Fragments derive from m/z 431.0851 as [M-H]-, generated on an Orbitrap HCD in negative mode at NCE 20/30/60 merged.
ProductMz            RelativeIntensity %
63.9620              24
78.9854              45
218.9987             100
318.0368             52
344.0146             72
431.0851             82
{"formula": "C21H21ClN2O4S", "fragments": "344.0146 C17H11ClNO3S-, 318.0368 C16H13ClNO2S-, 78.9854 CH3O2S-", "smiles": "O=C(CS(=O)(=O)c1cn(Cc2ccc(Cl)cc2)c2ccccc12)N1CCOCC1"}
